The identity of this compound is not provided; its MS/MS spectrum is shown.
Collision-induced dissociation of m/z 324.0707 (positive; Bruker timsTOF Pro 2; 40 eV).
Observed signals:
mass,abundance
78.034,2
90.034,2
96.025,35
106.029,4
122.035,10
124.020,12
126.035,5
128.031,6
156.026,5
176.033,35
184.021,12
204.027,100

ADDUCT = [M+H]+
NEUTRAL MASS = 323.0630
PRECURSOR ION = C13H9F3N5O2+
FRAGMENTS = 176.033 C7H5F3NO+, 128.031 C6H4F2N+, 106.029 C6H4NO+
FORMULA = C13H8F3N5O2
RDBE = 11
GROUPS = pyridine; trifluoromethyl
NAME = 2-{5-[2-(2,2,2-trifluoroethoxy)pyridin-3-yl]-1,2,4-oxadiazol-3-yl}pyrazine
SMILES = FC(F)(F)COc1ncccc1-c1nc(-c2cnccn2)no1
